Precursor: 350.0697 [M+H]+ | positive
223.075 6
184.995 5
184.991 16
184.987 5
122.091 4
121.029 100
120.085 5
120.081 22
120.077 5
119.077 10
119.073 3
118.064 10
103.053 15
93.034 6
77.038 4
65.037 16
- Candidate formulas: C16H15NO6S (+1.2 ppm), C9H12F5N5O2S (-2.2 ppm), C10H19ClF2N3O2PS (+9.2 ppm); 103 CHNOPSFCl formulas within 10 ppm
- Provide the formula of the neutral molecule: C16H15NO6S
- Exercise: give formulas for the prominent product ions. 184.991 C7H5O4S+; 121.029 C7H5O2+; 120.081 C8H10N+; 118.064 C8H8N+; 103.053 C8H7+; 93.034 C6H5O+; 77.038 C6H5+; 65.037 C5H5+
- Give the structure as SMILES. C(c1ccccc1)C(NS(=O)(=O)c1cccc2c1OCO2)C(=O)O
- Instrument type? Bruker timsTOF Pro 2
- Energy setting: 40 eV
- CCS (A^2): 168.6
